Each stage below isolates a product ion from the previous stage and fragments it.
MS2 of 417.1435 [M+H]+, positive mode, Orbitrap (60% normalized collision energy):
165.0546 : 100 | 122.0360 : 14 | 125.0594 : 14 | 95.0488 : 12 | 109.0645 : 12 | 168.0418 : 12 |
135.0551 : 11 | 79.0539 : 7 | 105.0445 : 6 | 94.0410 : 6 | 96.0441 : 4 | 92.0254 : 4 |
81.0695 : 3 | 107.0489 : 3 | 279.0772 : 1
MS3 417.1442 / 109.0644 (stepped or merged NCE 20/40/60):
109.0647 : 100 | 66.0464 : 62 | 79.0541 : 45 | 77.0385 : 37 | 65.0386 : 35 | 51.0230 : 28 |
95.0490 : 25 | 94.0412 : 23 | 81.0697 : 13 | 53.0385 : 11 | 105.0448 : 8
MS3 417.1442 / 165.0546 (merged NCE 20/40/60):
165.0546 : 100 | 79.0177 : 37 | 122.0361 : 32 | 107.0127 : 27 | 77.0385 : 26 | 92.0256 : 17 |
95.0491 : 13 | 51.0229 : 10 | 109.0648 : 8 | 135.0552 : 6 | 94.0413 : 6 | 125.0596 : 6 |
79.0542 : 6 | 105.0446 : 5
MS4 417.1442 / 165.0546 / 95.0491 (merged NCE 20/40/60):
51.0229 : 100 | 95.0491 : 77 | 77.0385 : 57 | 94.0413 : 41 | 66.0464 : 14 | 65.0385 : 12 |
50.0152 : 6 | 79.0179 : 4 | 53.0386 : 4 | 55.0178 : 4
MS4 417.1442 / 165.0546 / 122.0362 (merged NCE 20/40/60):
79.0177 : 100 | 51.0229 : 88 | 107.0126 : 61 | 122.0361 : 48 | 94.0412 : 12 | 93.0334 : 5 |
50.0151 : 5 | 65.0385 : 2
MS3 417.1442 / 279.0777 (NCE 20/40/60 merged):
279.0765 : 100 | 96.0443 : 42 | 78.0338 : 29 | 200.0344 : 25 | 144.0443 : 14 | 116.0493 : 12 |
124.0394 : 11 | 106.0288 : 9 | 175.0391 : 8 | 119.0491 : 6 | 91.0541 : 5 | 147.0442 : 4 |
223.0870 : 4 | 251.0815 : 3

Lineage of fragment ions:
C24H21N2O5+, minus C17H12N2O4 gives C7H9O+
C24H21N2O5+, minus C15H12N2O2 gives C9H9O3+, minus C3H2O2 gives C6H7O+
C24H21N2O5+, minus C15H12N2O2 gives C9H9O3+, minus C2H3O gives C7H6O2+
C24H21N2O5+, minus C8H10O2 gives C16H11N2O3+
Formula: C24H20N2O5
Class: Organooxygen compounds
Smiles: COc1ccc(OC)c(C(=O)c2oc3cc(NC(=O)c4ccccn4)ccc3c2C)c1
